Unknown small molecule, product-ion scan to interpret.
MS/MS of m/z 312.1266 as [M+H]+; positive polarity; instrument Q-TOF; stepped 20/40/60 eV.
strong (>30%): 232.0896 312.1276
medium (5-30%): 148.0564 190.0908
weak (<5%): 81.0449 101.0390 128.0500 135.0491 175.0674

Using [M+H]+, the arithmetic 312.1266 - 1.0073 gives 311.1193 Da for M.
Mass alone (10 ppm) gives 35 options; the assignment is C16H14FN5O, error +3.5 ppm, RDBE 12.
Given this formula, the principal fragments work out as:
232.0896 C12H11FN3O+, loss of C4H4N2
190.0908 C11H11FN2+, loss of C5H4N3O
81.0449 C4H5N2+, loss of C12H10FN3O
Matched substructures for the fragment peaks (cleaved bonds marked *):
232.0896 *C(=O)NCc1ccc(-n2ccnc2C)c(F)c1
190.0908 *Cc1ccc(-n2ccnc2C)c(F)c1
81.0449 *n1ccnc1C
In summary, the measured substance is Cc1nccn1-c1ccc(CNC(=O)c2ncccn2)cc1F, of composition C16H14FN5O.
